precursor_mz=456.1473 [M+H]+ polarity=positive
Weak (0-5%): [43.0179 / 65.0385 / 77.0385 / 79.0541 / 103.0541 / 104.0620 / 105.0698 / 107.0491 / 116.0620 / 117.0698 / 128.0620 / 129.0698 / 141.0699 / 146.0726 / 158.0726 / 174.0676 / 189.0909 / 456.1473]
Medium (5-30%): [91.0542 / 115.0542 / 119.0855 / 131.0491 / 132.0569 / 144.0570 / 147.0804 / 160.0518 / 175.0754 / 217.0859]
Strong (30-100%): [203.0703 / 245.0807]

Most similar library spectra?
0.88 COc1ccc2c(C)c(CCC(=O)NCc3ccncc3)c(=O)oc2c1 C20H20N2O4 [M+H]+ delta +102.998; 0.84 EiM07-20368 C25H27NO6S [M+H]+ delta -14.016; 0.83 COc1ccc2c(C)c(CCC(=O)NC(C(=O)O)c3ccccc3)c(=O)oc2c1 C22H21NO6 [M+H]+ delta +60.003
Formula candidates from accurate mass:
C24H25NO6S (-0.5 ppm), C12H25F4N7O3S2 (+0.8 ppm), C22H25ClF3N3S (-2.1 ppm), C17H22F5N5O2S (-3.1 ppm); 132 CHNOPSFCl formulas within 5 ppm
Neutral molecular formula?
C24H25NO6S
Which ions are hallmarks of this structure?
91.0542 = benzyl/tropylium
Rings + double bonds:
13
Moieties:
carboxylic acid, amide, phenol, thioether, benzene ring
Title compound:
EiM07-29140
Enter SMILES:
Cc1c(CCC(=O)NC(CSCc2ccccc2)C(=O)O)c(=O)oc2c(C)c(O)ccc12
Instrument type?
Orbitrap ID-X, MSn scans merged into one pseudo-MS2
CE:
stepped or merged NCE 15/20/40/60
